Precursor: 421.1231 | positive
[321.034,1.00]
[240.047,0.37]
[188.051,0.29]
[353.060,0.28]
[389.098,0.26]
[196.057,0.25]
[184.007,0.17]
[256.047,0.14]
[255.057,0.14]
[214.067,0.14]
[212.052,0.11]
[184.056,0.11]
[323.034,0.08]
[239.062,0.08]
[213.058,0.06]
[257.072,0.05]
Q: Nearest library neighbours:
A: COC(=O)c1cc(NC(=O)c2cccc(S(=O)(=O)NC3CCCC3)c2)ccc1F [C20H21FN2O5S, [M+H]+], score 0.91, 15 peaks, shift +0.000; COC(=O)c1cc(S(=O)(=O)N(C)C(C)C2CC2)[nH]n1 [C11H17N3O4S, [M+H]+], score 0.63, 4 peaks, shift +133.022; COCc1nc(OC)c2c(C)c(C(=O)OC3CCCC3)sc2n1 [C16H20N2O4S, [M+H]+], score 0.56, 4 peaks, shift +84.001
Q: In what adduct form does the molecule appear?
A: [M+H]+
Q: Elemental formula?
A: C20H21FN2O5S
Q: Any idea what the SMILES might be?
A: COC(=O)c1ccc(F)c(NC(=O)c2cccc(S(=O)(=O)NC3CCCC3)c2)c1
Q: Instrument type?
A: Bruker timsTOF Pro 2
Q: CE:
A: stepped 20/40/60 eV
Q: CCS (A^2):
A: 188.9
